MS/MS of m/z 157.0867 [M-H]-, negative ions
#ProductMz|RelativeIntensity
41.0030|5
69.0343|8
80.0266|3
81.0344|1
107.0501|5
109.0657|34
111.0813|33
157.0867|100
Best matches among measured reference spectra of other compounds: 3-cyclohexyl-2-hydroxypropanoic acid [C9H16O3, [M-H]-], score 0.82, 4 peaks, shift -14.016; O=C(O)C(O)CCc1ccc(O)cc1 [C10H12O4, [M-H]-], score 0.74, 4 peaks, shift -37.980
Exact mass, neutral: 158.0943
Candidate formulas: C8H14O3 (-2.0 ppm)
Formula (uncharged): C8H14O3
What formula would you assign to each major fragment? 111.0813 C7H11O-; 109.0657 C7H9O-; 107.0501 C7H7O-; 69.0343 C4H5O-; 41.0030 C2HO-
Which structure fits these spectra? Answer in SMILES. C1CC(C)CCC1(O)C(=O)O
MS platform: Orbitrap ID-X, MSn scans merged into one pseudo-MS2
Collision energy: merged NCE 20/30/40/45/60
